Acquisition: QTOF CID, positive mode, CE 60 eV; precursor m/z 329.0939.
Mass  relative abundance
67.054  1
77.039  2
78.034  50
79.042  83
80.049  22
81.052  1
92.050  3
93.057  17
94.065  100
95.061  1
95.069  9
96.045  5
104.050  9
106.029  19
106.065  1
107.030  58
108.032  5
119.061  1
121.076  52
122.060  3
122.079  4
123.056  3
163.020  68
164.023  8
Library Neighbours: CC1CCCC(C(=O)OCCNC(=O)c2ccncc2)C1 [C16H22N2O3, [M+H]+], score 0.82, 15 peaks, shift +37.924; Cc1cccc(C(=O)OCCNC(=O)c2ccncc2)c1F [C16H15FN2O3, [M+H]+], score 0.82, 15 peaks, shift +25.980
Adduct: [M+H]+
Candidate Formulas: C14H14F2N2O5 (-1.4 ppm), C17H13FN2O4 (+2.1 ppm), C17H16N2O3S (-4.7 ppm), C13H22Cl2O5 (+6.7 ppm), C10H16N8OS2 (-6.8 ppm); 82 CHNOPSFCl formulas within 10 ppm
Formula: C17H13FN2O4
Smiles: O=C(NCCOC(=O)c1cc2cc(F)ccc2o1)c1ccncc1
